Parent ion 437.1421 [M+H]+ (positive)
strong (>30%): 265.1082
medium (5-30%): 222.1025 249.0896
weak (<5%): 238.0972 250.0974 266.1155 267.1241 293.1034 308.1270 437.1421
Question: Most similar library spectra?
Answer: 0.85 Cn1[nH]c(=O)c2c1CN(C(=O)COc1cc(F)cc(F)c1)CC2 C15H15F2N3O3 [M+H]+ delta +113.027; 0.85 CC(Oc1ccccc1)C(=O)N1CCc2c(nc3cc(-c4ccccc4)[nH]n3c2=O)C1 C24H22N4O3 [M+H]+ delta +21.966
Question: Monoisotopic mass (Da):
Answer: 436.1347
Question: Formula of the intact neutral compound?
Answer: C23H18F2N4O3
Question: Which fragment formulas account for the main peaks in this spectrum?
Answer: 293.1034 C16H13N4O2+; 265.1082 C15H13N4O+; 250.0974 C15H12N3O+; 222.1025 C14H12N3+
Question: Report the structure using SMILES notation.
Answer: O=C(COc1ccc(F)c(F)c1)N1CCc2c(nc3cc(-c4ccccc4)[nH]n3c2=O)C1
Question: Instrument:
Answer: Orbitrap ID-X
Question: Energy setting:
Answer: NCE 45%
